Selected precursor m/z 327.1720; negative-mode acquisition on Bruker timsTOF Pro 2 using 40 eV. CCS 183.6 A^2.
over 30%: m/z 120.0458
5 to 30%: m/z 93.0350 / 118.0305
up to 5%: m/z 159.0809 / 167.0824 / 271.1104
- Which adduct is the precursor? [M-H]-
- What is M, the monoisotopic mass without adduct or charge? 328.1787
- Annotated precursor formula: C19H23N2O3-
- Suggest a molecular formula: C19H24N2O3
- What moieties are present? amide; nitrile; benzene ring
- Connectivity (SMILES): C1CC(C#N)(CC(=O)NC2CC(C)(C)Oc3ccccc32)CCO1
